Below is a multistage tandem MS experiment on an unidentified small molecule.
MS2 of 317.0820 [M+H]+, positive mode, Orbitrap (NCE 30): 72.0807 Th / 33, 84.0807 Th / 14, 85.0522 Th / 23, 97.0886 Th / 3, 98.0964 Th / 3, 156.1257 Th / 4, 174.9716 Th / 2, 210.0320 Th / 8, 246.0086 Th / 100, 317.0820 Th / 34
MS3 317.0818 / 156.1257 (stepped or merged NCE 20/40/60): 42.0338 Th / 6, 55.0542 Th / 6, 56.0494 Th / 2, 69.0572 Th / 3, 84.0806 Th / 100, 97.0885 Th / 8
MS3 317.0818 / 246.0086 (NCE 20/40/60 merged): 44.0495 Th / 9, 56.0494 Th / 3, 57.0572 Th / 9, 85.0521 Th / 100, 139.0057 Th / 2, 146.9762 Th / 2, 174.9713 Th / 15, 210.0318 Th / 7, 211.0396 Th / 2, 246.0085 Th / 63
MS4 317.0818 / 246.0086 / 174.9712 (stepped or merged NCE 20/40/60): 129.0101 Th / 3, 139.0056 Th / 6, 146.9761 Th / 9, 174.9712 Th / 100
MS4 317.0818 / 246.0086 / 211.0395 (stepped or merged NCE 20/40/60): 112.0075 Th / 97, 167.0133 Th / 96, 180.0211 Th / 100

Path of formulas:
C14H19Cl2N2O2+, minus C6H3Cl2O gives C8H16N2O+
C14H19Cl2N2O2+, minus C4H9N gives C10H10Cl2NO2+, minus C3H5NO gives C7H5Cl2O+
C14H19Cl2N2O2+, minus C4H9N gives C10H10Cl2NO2+, minus Cl gives C10H10ClNO2+
Deduce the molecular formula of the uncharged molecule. C14H18Cl2N2O2
What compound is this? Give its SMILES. O=C(COc1ccc(Cl)cc1Cl)NCCN1CCCC1
